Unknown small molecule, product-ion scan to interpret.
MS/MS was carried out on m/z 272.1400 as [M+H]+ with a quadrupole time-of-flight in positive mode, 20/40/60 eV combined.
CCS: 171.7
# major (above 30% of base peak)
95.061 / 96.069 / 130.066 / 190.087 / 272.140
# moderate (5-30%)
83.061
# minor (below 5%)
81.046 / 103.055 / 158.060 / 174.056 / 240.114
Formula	C15H17N3O2
Groups	ester, methoxy, aniline nitrogen, benzene ring, imidazole
Smiles	COC(=O)c1ccc2c(c1)CCN2Cc1cncn1C
